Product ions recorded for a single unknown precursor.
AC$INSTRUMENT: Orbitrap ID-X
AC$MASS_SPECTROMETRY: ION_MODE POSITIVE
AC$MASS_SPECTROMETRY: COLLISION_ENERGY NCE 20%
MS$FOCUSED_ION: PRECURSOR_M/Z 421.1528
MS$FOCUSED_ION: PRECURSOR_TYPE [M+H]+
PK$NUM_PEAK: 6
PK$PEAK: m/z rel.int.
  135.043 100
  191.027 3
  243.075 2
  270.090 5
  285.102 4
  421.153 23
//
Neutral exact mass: 420.1467. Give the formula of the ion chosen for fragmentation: C19H25N4O5S+. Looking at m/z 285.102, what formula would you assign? C11H17N4O3S+. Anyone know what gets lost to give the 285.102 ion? C8H8O2. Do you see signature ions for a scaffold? 135.043 = methylenedioxybenzyl or methoxybenzoyl. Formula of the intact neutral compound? C19H24N4O5S. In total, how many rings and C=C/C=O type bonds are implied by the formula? 10. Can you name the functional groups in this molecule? amide, sulfonamide, benzene ring, piperidine, imidazole. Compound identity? N-[(2H-1,3-BENZODIOXOL-5-YL)METHYL]-1-[(1-ETHYL-1H-IMIDAZOL-4-YL)SULFONYL]PIPERIDINE-4-CARBOXAMIDE. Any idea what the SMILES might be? CCn1cnc(S(=O)(=O)N2CCC(C(=O)NCc3ccc4c(c3)OCO4)CC2)c1.
